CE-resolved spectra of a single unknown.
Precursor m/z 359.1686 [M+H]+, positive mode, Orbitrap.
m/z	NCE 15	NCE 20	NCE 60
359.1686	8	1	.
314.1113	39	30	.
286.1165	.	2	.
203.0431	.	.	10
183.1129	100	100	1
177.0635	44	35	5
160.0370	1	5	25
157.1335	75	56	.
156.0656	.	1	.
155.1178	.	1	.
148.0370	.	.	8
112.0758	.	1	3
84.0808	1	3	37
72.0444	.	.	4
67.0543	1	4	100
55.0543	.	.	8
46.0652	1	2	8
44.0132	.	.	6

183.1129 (C9H15N2O2+) rules the low-energy spectrum, and 67.0543 (C5H7+) rules the high-energy one.
Question: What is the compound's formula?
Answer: C16H21F3N4O2
Question: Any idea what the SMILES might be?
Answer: CCNC(=O)C1(CNC(=O)NCc2cnccc2C(F)(F)F)CCC1
Question: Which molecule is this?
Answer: N-ethyl-1-{[({[4-(trifluoromethyl)pyridin-3-yl]methyl}carbamoyl)amino]methyl}cyclobutane-1-carboxamide
